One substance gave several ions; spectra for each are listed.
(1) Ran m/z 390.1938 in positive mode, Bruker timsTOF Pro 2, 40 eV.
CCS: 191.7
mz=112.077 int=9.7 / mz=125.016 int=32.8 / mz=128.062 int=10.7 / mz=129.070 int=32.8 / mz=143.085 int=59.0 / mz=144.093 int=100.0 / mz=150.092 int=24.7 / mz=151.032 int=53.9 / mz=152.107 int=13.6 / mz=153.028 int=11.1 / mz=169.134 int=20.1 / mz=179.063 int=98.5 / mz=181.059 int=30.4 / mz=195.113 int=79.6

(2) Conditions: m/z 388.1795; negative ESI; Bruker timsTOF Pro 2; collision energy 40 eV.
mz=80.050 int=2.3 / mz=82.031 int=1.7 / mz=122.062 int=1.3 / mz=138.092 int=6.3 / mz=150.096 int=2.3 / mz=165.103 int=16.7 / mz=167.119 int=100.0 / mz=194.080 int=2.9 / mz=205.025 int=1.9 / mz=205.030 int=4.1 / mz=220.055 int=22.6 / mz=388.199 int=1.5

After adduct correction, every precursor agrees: 389.1865 from 390.1938 as [M+H]+; 389.1868 from 388.1795 as [M-H]-.
{"formula": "C21H28ClN3O2", "fragments": "from the [M-H]- precursor, 220.055 C12H11ClNO-; 167.119 C9H15N2O-; 165.103 C9H13N2O-; 138.092 C8H12NO-", "smiles": "CC1CC1C(NC(=O)N1CCCCC1C1CNC(=O)C1)c1ccc(Cl)cc1"}
